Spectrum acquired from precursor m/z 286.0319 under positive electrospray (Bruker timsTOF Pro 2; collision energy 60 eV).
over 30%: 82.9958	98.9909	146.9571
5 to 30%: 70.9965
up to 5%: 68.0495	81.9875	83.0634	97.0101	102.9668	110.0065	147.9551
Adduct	[M+H]+
Neutral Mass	285.0242
Precursor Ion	C10H12N3O3S2+
Fragments	146.9571 C4H3O2S2+, 82.9958 C4H3S+
Formula	C10H11N3O3S2
Rdbe	7
Groups	sulfonamide, thiophene
Smiles	O=S(=O)(NCc1nc(C2CC2)no1)c1cccs1
